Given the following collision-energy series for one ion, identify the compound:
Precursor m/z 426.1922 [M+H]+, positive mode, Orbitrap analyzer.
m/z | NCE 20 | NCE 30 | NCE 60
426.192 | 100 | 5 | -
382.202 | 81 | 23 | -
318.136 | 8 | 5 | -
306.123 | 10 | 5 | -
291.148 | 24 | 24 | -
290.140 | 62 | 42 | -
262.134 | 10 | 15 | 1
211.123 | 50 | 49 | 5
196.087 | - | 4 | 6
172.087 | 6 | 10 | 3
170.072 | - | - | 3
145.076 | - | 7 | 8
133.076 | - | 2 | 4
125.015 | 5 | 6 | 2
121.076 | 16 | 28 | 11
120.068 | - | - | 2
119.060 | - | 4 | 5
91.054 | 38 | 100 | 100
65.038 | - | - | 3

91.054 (C7H7+) becomes the base peak at high energy, while 426.192 (C25H24N5O2+) holds that role at low energy.
Which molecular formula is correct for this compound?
C25H23N5O2
Any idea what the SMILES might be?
O=C(OCc1ccccc1)c1nc2ccccc2nc1N1CCN(c2ccccn2)CC1
Exam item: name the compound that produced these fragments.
BENZYL 3-[4-(PYRIDIN-2-YL)PIPERAZIN-1-YL]QUINOXALINE-2-CARBOXYLATE
